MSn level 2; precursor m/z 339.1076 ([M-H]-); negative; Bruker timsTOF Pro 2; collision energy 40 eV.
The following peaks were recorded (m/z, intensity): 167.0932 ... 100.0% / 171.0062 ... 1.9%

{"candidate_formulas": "C15H15F3N4O2 (+0.5 ppm), C13H20F3N2O3P (-4.4 ppm), C12H21F5O3S (+5.1 ppm), C21H13FN4 (+7.2 ppm); 75 CHNOPSFCl formulas within 10 ppm", "formula": "C15H15F3N4O2", "precursor_ion": "C15H14F3N4O2-", "fragments": "167.0932 C7H11N4O-", "name": "5-{1-[2-(2,4,5-trifluorophenyl)acetyl]piperidin-3-yl}-2,3-dihydro-1H-1,2,4-triazol-3-one", "smiles": "O=C(Cc1cc(F)c(F)cc1F)N1CCCC(c2nc(=O)[nH][nH]2)C1"}
